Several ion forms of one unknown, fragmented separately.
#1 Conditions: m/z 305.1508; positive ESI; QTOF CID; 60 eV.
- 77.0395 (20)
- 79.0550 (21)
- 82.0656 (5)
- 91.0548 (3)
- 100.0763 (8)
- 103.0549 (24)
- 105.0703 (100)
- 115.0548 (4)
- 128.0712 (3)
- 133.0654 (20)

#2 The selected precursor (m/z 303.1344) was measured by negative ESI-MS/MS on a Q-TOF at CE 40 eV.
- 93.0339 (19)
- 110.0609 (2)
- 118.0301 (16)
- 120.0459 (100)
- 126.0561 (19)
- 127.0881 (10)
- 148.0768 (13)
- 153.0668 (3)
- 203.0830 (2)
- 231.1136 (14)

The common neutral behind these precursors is 304.1435 from 305.1508 as [M+H]+; 304.1417 from 303.1344 as [M-H]-.
Q: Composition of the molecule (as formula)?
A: C16H20N2O4
Q: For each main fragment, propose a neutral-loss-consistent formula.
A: from the [M+H]+ precursor, 133.0654 C9H9O+; 105.0703 C8H9+; 103.0549 C8H7+; 79.0550 C6H7+; 77.0395 C6H5+
Q: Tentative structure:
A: O=C(CN1CCCC1C(=O)O)NC1CCOc2ccccc21
